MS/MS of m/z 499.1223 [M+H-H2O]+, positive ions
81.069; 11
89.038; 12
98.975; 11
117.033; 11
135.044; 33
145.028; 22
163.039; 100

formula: C25H24O12
fragments: 163.039 C9H7O3+; 145.028 C9H5O2+; 135.044 C8H7O2+; 117.033 C8H5O+; 89.038 C7H5+
diagnostic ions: 163.039 = caffeoyl acylium
rdbe: 14
class: Organooxygen compounds
np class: Shikimates and Phenylpropanoids; Phenylpropanoids (C6-C3)
smiles: O=C(C=Cc1ccc(O)c(O)c1)OC1C(O)CC(OC(=O)C=Cc2ccc(O)c(O)c2)(C(=O)O)CC1O
name: 1,4-Dicaffeoylquinic acid
instrument: Orbitrap ID-X
collision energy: NCE 60
